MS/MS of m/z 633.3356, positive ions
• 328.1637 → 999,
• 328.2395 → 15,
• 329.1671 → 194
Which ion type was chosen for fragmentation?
[2M+Na]+
Give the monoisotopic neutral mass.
305.1739
Predicted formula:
C16H23N3O3
Which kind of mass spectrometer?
Bruker timsTOF Pro 2
Energy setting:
40 eV
Collision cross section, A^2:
253.6
